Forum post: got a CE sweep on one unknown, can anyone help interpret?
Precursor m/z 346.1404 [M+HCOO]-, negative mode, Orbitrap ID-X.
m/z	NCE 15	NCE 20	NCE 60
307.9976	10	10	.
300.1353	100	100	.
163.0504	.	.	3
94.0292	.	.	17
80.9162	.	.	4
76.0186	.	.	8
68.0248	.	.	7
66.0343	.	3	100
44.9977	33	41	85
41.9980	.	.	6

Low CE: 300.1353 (C16H18N3O3-) most intense. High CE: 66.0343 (C4H4N-) most intense.
Question: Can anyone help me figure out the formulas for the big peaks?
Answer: 300.1353 C16H18N3O3-; 94.0292 C5H4NO-; 66.0343 C4H4N-
Question: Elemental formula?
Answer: C16H19N3O3
Question: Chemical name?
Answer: N-(2-(1H-pyrrol-1-yl)ethyl)-6-((tetrahydrofuran-3-yl)oxy)nicotinamide
Question: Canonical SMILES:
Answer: O=C(NCCn1cccc1)c1ccc(OC2CCOC2)nc1
